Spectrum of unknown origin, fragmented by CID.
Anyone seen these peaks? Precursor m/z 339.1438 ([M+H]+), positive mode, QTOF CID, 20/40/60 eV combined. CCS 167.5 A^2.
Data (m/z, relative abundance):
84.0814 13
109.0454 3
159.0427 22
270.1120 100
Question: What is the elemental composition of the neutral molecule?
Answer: C16H17F3N4O
Question: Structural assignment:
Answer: O=C(Cc1ccc(C(F)(F)F)cc1)N1CCCC1Cn1ccnn1
Question: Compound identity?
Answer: 1-[(2S)-2-[(1H-1,2,3-triazol-1-yl)methyl]pyrrolidin-1-yl]-2-[4-(trifluoromethyl)phenyl]ethan-1-one
